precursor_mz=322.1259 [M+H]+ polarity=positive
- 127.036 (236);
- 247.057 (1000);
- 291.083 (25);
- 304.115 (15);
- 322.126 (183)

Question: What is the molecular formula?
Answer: C17H17F2NO3
Question: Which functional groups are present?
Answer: amide; alcohol; benzene ring; aryl fluoride
Question: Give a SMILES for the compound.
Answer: CN(CCO)C(=O)c1ccc(OCc2ccc(F)c(F)c2)cc1
Question: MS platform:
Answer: Bruker timsTOF Pro 2
Question: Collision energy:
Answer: 20 eV
Question: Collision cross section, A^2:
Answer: 180.7
